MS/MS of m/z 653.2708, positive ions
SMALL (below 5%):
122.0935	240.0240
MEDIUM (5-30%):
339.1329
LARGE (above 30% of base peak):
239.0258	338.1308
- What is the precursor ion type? [2M+Na]+
- Which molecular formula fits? C17H21N3OS
- Functional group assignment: urea; benzene ring; piperidine; thiazole
- Give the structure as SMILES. CC1CCCN(C(=O)Nc2ncc(Cc3ccccc3)s2)C1
- Instrument: Bruker timsTOF Pro 2
- CE: 60 eV
- CCS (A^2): 260.7
